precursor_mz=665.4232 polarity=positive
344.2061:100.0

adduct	[2M+Na]+
formula	C16H27N5O2
instrument	Bruker timsTOF Pro 2
collision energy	40 eV
ccs	257.4
